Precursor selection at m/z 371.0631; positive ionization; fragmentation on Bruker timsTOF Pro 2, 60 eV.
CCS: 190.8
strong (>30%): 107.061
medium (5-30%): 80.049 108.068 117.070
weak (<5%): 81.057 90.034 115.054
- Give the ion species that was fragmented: [M+H]+
- Empirical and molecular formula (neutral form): C16H16ClFN2O3S
- Deduced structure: CC(C)C(=O)Nc1ccc(NS(=O)(=O)c2ccc(F)c(Cl)c2)cc1
- Identify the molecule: N-[4-(3-chloro-4-fluorobenzenesulfonamido)phenyl]-2-methylpropanamide
